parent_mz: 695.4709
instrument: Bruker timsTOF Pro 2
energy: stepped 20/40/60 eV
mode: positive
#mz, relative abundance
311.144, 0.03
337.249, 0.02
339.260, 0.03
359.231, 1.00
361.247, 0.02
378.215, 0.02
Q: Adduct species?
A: [2M+Na]+
Q: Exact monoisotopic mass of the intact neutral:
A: 336.2413
Q: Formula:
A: C19H32N2O3
Q: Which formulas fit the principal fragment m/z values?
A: 359.231 C19H32N2NaO3+
